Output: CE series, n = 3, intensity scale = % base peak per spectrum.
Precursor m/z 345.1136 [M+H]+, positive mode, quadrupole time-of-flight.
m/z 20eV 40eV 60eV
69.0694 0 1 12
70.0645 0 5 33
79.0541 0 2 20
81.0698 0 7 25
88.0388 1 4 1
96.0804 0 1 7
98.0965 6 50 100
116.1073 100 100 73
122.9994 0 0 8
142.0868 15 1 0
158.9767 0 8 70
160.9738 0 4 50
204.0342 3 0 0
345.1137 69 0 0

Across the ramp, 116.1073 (C6H14NO+) is the base peak at the low end and 98.0965 (C6H12N+) at the high end.
Main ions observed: 158.9767 C7H5Cl2+; 142.0868 C7H12NO2+; 116.1073 C6H14NO+; 98.0965 C6H12N+; 81.0698 C6H9+; 79.0541 C6H7+; 70.0645 C4H8N+; 69.0694 C5H9+. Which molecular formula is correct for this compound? C16H22Cl2N2O2. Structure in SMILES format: O=C(NCCCc1ccc(Cl)cc1Cl)N1CCCC(CO)C1.
